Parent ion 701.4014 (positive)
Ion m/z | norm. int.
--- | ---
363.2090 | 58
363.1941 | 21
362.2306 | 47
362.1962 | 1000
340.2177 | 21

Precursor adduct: [2M+Na]+. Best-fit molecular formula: C19H25N5O. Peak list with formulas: 362.1962 C19H25N5NaO+. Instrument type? Bruker timsTOF Pro 2. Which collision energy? 60 eV. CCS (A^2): 267.3.
